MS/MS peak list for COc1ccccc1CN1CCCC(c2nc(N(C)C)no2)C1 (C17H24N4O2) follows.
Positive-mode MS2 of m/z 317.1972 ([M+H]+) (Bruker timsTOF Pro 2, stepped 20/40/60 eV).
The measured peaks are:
+++ (above 30% of base peak): [91.0546 [C7H7+]	121.0653 [C8H9O+]]
++ (5-30%): [93.0703 [C7H9+]	317.1973 [C17H25N4O2+]]
+ (below 5%): [65.0392 [C5H5+]]
